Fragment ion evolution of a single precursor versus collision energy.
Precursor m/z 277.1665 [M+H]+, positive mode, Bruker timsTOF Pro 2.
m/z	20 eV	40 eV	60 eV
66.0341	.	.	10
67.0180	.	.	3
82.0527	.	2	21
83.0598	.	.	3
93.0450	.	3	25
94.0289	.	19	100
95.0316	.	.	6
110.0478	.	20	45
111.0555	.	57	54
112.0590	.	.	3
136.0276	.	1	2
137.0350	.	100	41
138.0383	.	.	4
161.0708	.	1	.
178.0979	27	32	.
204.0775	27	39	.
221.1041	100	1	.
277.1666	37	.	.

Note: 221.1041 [C10H13N4O2+] is the top peak at low CE, replaced by 94.0289 [C5H4NO+] once the energy is high.
- Identify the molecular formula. C14H20N4O2
- Propose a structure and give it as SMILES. CC(C)(C)NC(=O)Nc1ncccc1OCCCC#N
- Which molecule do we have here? 3-tert-butyl-1-[3-(3-cyanopropoxy)pyridin-2-yl]urea
